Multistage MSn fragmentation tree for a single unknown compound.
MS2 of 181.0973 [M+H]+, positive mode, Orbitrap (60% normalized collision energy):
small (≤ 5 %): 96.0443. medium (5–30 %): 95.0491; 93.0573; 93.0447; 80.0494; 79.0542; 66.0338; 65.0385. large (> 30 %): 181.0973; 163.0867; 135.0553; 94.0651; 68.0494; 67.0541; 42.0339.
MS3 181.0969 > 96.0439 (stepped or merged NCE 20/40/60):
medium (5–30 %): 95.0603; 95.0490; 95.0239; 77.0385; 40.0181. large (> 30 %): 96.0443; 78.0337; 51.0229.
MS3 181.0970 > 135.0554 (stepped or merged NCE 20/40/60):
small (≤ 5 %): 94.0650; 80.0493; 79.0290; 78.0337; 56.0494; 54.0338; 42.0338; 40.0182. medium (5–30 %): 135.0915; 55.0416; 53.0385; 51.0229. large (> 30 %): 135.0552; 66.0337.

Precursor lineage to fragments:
C9H13N2O2+ -(C2H6O)-> C7H7N2O+
{"formula": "C9H12N2O2", "smiles": "OC(=O)c1nn(C)c2c1CCCC2", "name": "1-METHYL-4,5,6,7-TETRAHYDRO-1H-INDAZOLE-3-CARBOXYLIC ACID"}
